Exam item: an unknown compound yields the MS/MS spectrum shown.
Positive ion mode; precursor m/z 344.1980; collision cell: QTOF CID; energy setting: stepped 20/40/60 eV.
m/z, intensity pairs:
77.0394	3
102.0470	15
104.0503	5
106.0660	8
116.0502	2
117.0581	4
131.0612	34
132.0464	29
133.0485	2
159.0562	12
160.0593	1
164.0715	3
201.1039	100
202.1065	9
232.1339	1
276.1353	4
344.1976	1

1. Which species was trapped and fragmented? [M+H]+
2. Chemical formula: C19H25N3O3
3. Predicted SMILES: O=C(COC1CCCC1)NC(c1ccccc1)c1noc(CCC)n1
